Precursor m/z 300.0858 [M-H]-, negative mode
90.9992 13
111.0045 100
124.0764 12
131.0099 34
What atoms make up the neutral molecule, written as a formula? C14H14F3NO3
Give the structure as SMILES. O=C(NC1CCC(C(=O)O)CC1)c1ccc(F)c(F)c1F
MS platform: Bruker timsTOF Pro 2
CE: 60 eV
Collision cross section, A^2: 171.4
